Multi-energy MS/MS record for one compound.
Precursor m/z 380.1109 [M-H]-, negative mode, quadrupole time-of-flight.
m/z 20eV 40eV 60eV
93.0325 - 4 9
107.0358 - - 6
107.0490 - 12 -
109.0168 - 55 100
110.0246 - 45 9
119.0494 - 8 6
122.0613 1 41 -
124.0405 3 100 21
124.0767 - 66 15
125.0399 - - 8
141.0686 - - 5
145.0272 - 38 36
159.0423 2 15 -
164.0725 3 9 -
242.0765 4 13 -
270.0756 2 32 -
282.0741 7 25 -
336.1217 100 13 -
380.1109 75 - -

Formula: C19H18F3NO4
Smiles: Cc1oc(CN(C)C(=O)C2CC2c2ccccc2C(F)(F)F)cc1C(=O)O
